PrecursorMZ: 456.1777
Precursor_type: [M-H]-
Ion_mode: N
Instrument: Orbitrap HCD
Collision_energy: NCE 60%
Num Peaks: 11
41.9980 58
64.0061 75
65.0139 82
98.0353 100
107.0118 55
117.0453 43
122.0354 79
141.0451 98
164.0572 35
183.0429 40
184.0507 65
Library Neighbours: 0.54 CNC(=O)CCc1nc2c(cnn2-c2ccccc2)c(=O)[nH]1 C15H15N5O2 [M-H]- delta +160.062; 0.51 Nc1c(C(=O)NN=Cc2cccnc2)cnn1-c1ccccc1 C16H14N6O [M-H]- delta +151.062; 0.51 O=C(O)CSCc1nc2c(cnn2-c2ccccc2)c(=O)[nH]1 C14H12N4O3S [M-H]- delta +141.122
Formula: C24H23N7O3
Precursor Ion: C24H22N7O3-
Groups: amide; lactam; benzene ring; pyrimidine
Smiles: O=C(Cn1cnc2c(nnn2-c2ccccc2)c1=O)NCc1ccccc1CN1CCCC1=O
